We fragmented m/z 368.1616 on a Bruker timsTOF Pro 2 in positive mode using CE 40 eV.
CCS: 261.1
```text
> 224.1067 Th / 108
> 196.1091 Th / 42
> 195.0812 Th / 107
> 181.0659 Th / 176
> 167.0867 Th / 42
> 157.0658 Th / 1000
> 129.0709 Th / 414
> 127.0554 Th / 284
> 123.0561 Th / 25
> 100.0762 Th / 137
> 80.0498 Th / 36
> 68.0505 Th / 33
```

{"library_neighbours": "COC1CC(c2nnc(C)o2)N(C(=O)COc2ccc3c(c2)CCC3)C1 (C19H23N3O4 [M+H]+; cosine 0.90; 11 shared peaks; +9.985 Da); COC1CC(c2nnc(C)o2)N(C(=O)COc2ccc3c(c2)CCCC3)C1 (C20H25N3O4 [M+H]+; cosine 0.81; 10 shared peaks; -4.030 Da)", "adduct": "[M+H]+", "candidate_formulas": "C20H21N3O4 (+3.0 ppm), C12H22F5N3O4 (+3.5 ppm), C8H21F4N9OS (+4.7 ppm), C10H22F5N7S (-9.3 ppm); 74 CHNOPSFCl formulas within 10 ppm", "formula": "C20H21N3O4", "precursor_ion": "C20H22N3O4+", "fragments": "224.1067 C15H14NO+; 196.1091 C9H14N3O2+; 157.0658 C11H9O+; 129.0709 C10H9+; 127.0554 C10H7+; 100.0762 C5H10NO+; 80.0498 C5H6N+; 68.0505 C4H6N+", "name": "1-[(2R,4R)-4-methoxy-2-(5-methyl-1,3,4-oxadiazol-2-yl)pyrrolidin-1-yl]-2-(naphthalen-2-yloxy)ethan-1-one", "smiles": "COC1CC(c2nnc(C)o2)N(C(=O)COc2ccc3ccccc3c2)C1"}
